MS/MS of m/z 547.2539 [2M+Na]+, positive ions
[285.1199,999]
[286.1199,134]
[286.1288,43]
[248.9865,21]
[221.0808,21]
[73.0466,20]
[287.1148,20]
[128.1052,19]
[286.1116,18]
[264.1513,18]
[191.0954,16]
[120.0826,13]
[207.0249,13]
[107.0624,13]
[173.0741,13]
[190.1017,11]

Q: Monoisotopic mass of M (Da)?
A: 262.1317
Q: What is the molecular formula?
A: C14H18N2O3
Q: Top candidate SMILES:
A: CNC(=O)C1CN(C(=O)c2ccccc2C)CCO1
Q: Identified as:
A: N-methyl-4-(2-methylbenzoyl)morpholine-2-carboxamide
Q: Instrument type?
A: Bruker timsTOF Pro 2
Q: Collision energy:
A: 60 eV
Q: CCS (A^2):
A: 225.4
